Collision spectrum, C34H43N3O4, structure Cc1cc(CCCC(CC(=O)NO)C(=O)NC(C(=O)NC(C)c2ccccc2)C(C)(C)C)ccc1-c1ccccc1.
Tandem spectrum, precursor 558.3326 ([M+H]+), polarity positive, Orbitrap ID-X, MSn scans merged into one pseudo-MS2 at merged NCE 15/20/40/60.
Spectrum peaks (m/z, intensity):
strong (>30%): 105.0698 [C8H9+] 86.0963 [C5H12N+]
medium (5-30%): 437.2442 [C26H33N2O4+] 69.0698 [C5H9+]
weak (<5%): 525.3120 [C34H41N2O3+] 235.1808 [C14H23N2O+] 218.1544 [C14H20NO+] 131.1178 [C6H15N2O+] 122.0962 [C8H12N+] 51.0230
